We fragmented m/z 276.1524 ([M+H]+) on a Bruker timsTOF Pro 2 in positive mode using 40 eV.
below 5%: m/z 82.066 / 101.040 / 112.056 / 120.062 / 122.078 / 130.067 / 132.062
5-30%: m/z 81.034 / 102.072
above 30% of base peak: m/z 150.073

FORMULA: C12H19F2N3O2
SMILES: C(CC#N)N(CC)C(=O)CN1CC(F)(F)CC1CO
